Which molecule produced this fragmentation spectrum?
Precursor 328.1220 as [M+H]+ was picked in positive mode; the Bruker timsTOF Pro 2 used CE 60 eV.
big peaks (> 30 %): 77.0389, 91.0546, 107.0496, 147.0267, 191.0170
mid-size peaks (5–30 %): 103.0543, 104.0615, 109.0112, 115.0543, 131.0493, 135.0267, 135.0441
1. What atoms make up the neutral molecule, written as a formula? C15H21NO5S
2. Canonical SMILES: CC(C)c1ccc(C(=O)O)cc1S(=O)(=O)N1CCC(O)C1C
3. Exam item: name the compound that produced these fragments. rac-3-{[(2R,3R)-3-hydroxy-2-methylpyrrolidin-1-yl]sulfonyl}-4-(propan-2-yl)benzoic acid
